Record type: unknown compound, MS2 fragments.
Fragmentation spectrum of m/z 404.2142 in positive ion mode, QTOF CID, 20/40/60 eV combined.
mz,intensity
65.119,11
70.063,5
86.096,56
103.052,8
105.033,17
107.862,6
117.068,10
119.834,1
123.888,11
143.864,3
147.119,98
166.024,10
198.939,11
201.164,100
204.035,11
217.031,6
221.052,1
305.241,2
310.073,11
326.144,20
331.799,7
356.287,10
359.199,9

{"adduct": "[M+H]+", "formula": "C22H27F2N3O2", "smiles": "c1ccc(F)c(CC(Cc2ccccc2F)NC(=O)NC(C(N)=O)C(C)(C)C)c1"}
